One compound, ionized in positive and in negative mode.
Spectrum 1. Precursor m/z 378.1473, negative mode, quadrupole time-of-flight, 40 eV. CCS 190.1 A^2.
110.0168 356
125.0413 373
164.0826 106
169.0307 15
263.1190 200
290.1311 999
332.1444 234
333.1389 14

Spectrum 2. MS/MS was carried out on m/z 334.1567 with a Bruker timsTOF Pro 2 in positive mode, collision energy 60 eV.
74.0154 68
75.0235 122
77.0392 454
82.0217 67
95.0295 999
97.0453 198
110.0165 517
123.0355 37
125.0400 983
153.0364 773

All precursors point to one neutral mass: 333.1491 from 378.1473 as [M+HCOO]-; 333.1494 from 334.1567 as [M+H]+.
Elemental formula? C17H20FN3O3
Exercise: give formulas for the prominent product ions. from the [M+HCOO]- precursor, 332.1444 C17H19FN3O3-, 290.1311 C15H17FN3O2-, 164.0826 C8H10N3O-, 125.0413 C7H6FO-
Structural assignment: c1c(C(=O)NC2CCC(Cc3nnc(C)o3)C2)ccc(F)c1OC
Name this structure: 4-fluoro-3-methoxy-N-[(1S,3R)-3-[(5-methyl-1,3,4-oxadiazol-2-yl)methyl]cyclopentyl]benzamide
